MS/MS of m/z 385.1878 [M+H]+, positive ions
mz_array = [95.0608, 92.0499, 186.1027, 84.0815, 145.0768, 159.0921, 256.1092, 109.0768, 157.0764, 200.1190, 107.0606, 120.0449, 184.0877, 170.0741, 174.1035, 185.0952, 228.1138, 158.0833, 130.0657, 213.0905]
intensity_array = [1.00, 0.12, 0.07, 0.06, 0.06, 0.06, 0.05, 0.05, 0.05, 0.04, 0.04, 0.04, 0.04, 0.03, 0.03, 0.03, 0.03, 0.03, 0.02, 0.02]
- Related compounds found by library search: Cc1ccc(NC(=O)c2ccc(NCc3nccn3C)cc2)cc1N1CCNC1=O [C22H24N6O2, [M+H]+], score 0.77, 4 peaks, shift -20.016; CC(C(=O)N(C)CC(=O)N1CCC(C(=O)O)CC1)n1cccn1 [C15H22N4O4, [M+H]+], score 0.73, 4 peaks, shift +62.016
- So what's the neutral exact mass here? 384.1798
- Neutral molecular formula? C20H24N4O4
- How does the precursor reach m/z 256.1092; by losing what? C6H11NO2
- Identify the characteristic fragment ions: 84.0815 = tetrahydropyridinium (piperidine type)
- Structure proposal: Cn1cc(CCC(=O)Nc2cccc(C(=O)N3CCCCC3C(=O)O)c2)cn1
- Which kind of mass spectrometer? Bruker timsTOF Pro 2
- Collision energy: 60 eV
- Collision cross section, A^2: 186.4
